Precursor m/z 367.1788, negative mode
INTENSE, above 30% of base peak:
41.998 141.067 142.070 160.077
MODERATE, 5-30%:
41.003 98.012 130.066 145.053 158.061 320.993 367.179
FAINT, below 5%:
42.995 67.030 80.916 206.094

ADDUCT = [M-H]-
NEUTRAL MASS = 368.1848
CANDIDATE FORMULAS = C12H26ClFN8O2 (+2.6 ppm), C14H26F2N4O5 (-2.9 ppm), C11H26FN8O3P (+3.1 ppm), C20H24N4O3 (+3.4 ppm), C18H21FN8 (-3.4 ppm); 28 CHNOPSFCl formulas within 5 ppm
FORMULA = C20H24N4O3
FRAGMENTS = 160.077 C10H10NO-, 158.061 C10H8NO-, 41.998 CNO-
DIAGNOSTIC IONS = 41.998 = cyanate
GROUPS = amide; lactam; alcohol; benzene ring; pyrazole
SMILES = O=C1CCc2cc(CC(=O)NC3CC(Cn4cccn4)CC3O)ccc2N1
INSTRUMENT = Orbitrap ID-X, MSn scans merged into one pseudo-MS2
COLLISION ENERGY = stepped or merged NCE 20/30/40/60
